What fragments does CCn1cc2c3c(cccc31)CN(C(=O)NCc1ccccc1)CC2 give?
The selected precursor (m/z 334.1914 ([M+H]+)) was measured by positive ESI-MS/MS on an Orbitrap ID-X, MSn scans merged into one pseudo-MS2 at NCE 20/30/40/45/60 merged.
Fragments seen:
77.0384;0.178,
79.0541;0.196,
105.0697;0.186,
133.0645;0.360,
143.0729;0.239,
144.0807;0.499,
172.1121;1.000,
174.1277;0.312,
184.1121;0.563,
201.1385;0.679,
227.1180;0.985,
334.1912;0.304
